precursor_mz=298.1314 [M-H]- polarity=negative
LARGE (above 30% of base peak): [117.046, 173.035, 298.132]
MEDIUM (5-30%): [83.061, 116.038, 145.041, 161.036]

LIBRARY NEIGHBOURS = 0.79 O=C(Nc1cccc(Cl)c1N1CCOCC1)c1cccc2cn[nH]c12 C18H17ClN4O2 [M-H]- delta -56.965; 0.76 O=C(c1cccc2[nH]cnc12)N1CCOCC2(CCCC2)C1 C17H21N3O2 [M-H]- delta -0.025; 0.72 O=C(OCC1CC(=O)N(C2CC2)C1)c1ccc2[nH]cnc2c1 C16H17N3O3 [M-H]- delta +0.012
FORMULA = C15H17N5O2
FRAGMENTS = 173.035 C9H5N2O2-, 145.041 C8H5N2O-, 117.046 C7H5N2-
SMILES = CCCn1c(C)nnc1COC(=O)c1cccc2cn[nH]c12
INSTRUMENT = Bruker timsTOF Pro 2
COLLISION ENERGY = stepped 20/40/60 eV
CCS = 169.0
